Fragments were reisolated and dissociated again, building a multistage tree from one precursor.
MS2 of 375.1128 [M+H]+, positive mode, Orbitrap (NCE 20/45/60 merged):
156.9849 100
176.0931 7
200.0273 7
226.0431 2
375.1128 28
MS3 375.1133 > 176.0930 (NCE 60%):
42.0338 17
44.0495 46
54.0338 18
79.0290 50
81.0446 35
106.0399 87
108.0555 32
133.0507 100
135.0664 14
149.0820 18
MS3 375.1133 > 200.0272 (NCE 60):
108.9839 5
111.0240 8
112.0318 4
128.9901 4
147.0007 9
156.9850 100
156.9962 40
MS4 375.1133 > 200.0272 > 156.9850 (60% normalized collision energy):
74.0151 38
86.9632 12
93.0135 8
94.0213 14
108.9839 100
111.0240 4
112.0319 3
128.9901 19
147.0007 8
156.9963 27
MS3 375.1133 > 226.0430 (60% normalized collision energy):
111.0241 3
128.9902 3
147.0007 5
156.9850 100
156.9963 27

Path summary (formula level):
C17H17ClFN6O+ -(C9H7ClFNO)-> C8H10N5+
C17H17ClFN6O+ -(C8H9N5)-> C9H8ClFNO+ -(C2H5N)-> C7H3ClFO+
C17H17ClFN6O+ -(C6H7N5)-> C11H10ClFNO+
Elemental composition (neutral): C17H16ClFN6O. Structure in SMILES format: Cn1cnc2c(N3CCN(C(=O)c4ccc(Cl)cc4F)CC3)ncnc21.
